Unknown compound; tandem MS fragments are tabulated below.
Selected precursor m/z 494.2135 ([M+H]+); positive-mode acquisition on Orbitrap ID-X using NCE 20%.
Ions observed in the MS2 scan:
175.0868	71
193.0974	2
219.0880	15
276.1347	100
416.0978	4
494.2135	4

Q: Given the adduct [M+H]+, what is the neutral mass? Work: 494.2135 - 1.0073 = 493.2062 Da.
123 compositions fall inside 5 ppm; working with C24H27N7O5 (-2.3 ppm; RDBE 15).
Explaining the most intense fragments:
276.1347 C14H18N3O3+, loss of C10H10N4O2
219.0880 C10H11N4O2+, loss of C14H17N3O3
175.0868 C10H11N2O+, loss of C14H17N5O4
These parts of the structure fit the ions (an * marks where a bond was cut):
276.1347 *N1CCCc2cc(CN3CCOCC3=O)c(C=O)nc21
219.0880 *C(=O)Nc1cc(NCCOC)c(C#N)cn1
175.0868 *Cc1cc2c(nc1C=O)N(*)CCC2
Our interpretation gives FGFR4-IN-1 (C24H27N7O5): COCCNc1cc(NC(=O)N2CCCc3cc(CN4CCOCC4=O)c(C=O)nc32)ncc1C#N
